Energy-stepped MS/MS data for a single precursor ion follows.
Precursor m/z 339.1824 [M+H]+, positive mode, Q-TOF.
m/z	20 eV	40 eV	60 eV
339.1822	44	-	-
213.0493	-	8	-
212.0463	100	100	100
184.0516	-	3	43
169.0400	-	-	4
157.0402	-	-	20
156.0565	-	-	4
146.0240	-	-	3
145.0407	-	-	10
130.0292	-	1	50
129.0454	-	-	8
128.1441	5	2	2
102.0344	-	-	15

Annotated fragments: 212.0463 C11H6N3O2+, 184.0516 C10H6N3O+. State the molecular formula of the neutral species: C19H22N4O2. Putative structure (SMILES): CCC1CCCN(C(=O)c2c[nH]n3c2nc(=O)c2ccccc23)CC1.
